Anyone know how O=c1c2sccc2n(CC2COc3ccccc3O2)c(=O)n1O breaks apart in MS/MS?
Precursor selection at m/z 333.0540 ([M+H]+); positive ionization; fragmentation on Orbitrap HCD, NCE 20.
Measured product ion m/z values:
#1 333.0539, int 100 <C15H13N2O5S+>
#2 149.0593, int 65 <C9H9O2+>
#3 121.0280, int 54 <C7H5O2+>
#4 121.0643, int 20 <C8H9O+>
#5 185.0012, int 20 <C6H5N2O3S+>
#6 131.0487, int 8 <C9H7O+>
#7 103.0537, int 7 <C8H7+>
#8 107.0488, int 7 <C7H7O+>
